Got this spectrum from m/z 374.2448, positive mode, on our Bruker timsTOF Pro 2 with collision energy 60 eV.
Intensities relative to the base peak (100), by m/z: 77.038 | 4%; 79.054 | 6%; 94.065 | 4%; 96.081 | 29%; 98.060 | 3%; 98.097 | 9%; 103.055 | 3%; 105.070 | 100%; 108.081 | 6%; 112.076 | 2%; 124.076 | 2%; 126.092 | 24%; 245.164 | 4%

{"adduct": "[M+H]+", "formula": "C21H31N3O3", "smiles": "Cc1ccc(CNC(=O)C2CCN(CCC(=O)N3CCOCC3)CC2)cc1"}
